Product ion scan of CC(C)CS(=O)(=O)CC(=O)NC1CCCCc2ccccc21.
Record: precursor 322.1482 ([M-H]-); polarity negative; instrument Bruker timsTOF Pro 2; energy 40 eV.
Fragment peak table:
63.963:22% <O2S->, 78.986:100% <CH3O2S->, 93.001:6% <C2H5O2S->, 135.049:12% <C5H11O2S->
CCS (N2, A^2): 179.1
